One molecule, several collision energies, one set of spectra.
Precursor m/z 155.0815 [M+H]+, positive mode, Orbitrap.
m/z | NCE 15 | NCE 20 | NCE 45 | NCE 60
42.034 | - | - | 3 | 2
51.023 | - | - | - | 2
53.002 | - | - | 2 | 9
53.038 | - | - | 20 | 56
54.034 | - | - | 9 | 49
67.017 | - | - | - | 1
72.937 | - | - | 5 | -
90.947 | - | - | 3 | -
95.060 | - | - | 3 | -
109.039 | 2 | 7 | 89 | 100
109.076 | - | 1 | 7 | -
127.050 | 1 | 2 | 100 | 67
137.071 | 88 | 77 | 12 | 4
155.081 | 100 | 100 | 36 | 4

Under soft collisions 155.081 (C7H11N2O2+) leads; under hard collisions 109.039 (C5H5N2O+) leads.
fragments: 137.071 C7H9N2O+, 127.050 C5H7N2O2+, 109.039 C5H5N2O+
formula: C7H10N2O2
smiles: CCn1nc(C(=O)O)cc1C
